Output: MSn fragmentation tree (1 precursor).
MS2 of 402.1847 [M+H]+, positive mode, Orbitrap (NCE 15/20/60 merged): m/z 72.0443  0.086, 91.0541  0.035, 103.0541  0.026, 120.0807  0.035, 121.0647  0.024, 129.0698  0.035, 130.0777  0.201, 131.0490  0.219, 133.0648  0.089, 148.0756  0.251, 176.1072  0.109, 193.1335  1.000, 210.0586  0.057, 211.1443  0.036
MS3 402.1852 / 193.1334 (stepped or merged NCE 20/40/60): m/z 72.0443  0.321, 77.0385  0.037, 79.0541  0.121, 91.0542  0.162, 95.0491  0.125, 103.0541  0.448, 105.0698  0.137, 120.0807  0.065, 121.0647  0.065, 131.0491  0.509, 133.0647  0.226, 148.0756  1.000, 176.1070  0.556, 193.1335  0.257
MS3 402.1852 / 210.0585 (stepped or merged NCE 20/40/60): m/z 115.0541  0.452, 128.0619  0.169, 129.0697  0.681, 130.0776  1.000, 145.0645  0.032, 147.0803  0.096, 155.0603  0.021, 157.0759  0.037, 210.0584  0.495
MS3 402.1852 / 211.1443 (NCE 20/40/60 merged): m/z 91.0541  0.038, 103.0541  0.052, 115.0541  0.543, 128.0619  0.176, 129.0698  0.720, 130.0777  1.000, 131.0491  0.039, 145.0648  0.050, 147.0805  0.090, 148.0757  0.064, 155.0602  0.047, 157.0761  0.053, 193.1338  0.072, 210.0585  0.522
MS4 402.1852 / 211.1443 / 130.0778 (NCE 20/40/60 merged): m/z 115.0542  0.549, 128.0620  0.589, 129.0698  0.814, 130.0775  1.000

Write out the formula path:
C21H28N3O3S+, minus C10H11NO2S gives C11H17N2O+
C21H28N3O3S+, minus C11H16N2O gives C10H12NO2S+
Question: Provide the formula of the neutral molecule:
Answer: C21H27N3O3S
Question: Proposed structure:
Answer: CN(C)C(=O)c1cccc(CCNC2CCCc3ccc(S(N)(=O)=O)cc32)c1
